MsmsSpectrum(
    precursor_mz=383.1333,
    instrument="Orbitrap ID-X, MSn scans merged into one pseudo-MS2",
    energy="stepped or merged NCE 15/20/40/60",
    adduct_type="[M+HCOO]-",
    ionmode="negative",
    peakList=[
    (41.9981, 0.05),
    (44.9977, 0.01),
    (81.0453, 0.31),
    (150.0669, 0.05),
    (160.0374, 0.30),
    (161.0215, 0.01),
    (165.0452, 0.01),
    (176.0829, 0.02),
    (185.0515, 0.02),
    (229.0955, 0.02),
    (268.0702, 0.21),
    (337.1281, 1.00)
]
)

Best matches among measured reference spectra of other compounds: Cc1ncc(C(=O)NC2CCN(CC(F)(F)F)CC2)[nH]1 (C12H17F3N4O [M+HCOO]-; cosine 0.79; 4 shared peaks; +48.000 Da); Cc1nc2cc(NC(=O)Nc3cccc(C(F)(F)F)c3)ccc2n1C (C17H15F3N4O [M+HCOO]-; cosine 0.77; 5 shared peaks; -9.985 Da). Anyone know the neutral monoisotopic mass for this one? 338.1354. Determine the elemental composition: C16H17F3N4O. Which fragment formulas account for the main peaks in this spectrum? 337.1281 C16H16F3N4O-; 160.0374 C7H5F3N-; 81.0453 C4H5N2-. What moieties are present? amide; aniline nitrogen; benzene ring; piperazine; imidazole; trifluoromethyl. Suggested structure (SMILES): c1(N2CCN(C(=O)c3cnc(C)[nH]3)CC2)cccc(C(F)(F)F)c1.
